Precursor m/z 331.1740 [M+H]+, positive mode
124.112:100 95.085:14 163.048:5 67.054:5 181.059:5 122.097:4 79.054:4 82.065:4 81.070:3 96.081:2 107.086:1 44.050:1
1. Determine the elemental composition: C15H21F3N4O
2. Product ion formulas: 163.048 C6H6F3N2+; 124.112 C8H14N+; 122.097 C8H12N+; 95.085 C7H11+; 82.065 C5H8N+; 81.070 C6H9+; 79.054 C6H7+; 67.054 C5H7+
3. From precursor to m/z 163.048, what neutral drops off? C9H16N2O
4. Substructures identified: amide; secondary amine; pyrrolidine; pyrazole; trifluoromethyl
5. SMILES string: c1c(CNC(=O)C23CCCCC2NCC3)nn(C)c1C(F)(F)F
6. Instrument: Orbitrap ID-X
7. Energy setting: 60% (normalized)
